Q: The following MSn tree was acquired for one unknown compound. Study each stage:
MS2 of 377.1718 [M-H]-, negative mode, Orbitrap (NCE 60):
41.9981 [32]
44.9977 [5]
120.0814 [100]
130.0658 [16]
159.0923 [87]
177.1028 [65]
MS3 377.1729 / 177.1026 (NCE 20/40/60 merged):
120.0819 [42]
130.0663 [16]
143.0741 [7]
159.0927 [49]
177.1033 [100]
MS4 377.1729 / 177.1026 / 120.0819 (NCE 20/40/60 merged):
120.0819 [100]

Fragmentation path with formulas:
C20H21N6O2-, minus C10H8N4O gives C10H13N2O-, minus C2H3NO gives C8H10N-
1. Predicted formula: C20H22N6O2
2. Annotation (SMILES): Cc1cccc(C)c1NC(=O)CNC(=O)NCc1ccnc(-n2ccnc2)c1
